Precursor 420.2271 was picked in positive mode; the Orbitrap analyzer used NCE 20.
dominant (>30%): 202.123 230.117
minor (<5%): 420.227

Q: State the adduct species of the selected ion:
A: [M+H]+
Q: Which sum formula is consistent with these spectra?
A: C25H29N3O3
Q: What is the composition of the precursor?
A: C25H30N3O3+
Q: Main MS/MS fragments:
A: 230.117 C14H16NO2+; 202.123 C13H16NO+
Q: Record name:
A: EiM08-27871
Q: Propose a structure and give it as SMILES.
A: COc1ccc2[nH]cc(CCNC(=O)C(CC(C)C)N3Cc4ccccc4C3=O)c2c1
